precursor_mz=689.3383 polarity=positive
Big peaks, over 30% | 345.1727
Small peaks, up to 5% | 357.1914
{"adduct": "[2M+H]+", "formula": "C18H21FN4O2", "fragments": "345.1727 C18H22FN4O2+", "instrument": "Bruker timsTOF Pro 2", "collision_energy": "20 eV", "ccs": "261.7"}
